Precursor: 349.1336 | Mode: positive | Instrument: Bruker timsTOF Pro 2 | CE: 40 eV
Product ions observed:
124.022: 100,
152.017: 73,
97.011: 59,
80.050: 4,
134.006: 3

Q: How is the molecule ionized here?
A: [M+H]+
Q: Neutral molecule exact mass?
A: 348.1256
Q: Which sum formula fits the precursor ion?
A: C16H21N4O3S+
Q: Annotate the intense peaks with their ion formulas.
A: 152.017 C7H6NOS+; 124.022 C6H6NS+
Q: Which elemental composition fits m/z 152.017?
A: C7H6NOS+
Q: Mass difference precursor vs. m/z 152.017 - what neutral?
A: C9H15N3O2
Q: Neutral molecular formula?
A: C16H20N4O3S
Q: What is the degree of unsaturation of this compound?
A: 9
Q: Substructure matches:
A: amide; morpholine; thiazole
Q: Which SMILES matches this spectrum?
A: C1(c2ncsc2C(=O)N2CCOCC2c2nnc(C(C)C)o2)CC1
